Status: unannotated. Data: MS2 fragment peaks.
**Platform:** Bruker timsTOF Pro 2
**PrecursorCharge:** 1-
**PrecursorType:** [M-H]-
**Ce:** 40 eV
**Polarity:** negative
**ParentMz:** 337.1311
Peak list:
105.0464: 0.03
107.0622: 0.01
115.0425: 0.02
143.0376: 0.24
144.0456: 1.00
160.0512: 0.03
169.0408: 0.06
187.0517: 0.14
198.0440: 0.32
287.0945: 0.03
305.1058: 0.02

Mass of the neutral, [M-H]- basis: 337.1311 + 1.0073 = 338.1384 Da
56 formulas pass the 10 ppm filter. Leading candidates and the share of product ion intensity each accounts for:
C18H18N4O3 +1.4 ppm, 98%
C16H23N2O4P -3.5 ppm, 100%
C12H19N8O2P +4.5 ppm, 100%
Equal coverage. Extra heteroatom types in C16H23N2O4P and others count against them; C18H18N4O3 stands (+1.4 ppm, RDBE 12).
Working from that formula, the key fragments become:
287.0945 C17H11N4O-, loss of CH6O2
198.0440 C11H6N2O2-, loss of C7H11N2O
187.0517 C10H7N2O2-, loss of C8H10N2O
169.0408 C10H5N2O-, loss of C8H12N2O2
144.0456 C9H6NO-, loss of C9H11N3O2
105.0464 C6H5N2-, loss of C12H12N2O3
Substructures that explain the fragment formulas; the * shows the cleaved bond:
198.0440 *CN(*)C(=O)c1cc(=O)c2ccccc2[nH]1
187.0517 *N(*)C(=O)c1cc(=O)c2ccccc2[nH]1
144.0456 *c1cc(=O)c2ccccc2[nH]1
The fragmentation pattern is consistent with COC1CC(c2ncc[nH]2)N(C(=O)c2cc(=O)c3ccccc3[nH]2)C1, formula C18H18N4O3.
